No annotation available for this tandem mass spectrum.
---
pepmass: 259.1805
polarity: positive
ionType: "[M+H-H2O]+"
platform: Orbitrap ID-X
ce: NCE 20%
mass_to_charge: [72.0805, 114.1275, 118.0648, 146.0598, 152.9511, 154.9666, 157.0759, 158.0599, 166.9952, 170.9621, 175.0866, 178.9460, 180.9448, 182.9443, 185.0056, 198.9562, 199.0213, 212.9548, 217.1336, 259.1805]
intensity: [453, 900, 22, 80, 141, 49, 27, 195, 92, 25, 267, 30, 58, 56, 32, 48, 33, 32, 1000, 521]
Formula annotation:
C16H24N2O2
Top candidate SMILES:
COc1ccc(C2C(CNC(C)=O)CCCN2C)cc1
